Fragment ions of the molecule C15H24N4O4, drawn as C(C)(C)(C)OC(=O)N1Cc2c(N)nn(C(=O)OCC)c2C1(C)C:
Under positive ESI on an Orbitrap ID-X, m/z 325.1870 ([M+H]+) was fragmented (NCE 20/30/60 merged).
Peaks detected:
58.0648 (182) (C3H8N+)
96.0552 (521) (C4H6N3+)
124.0866 (262) (C6H10N3+)
136.0866 (50) (C7H10N3+)
153.1133 (53) (C7H13N4+)
181.1447 (28) (C9H17N4+)
197.1031 (284) (C8H13N4O2+)
225.1345 (49) (C10H17N4O2+)
241.0930 (128) (C9H13N4O4+)
269.1244 (999) (C11H17N4O4+)
325.1861 (102) (C15H25N4O4+)
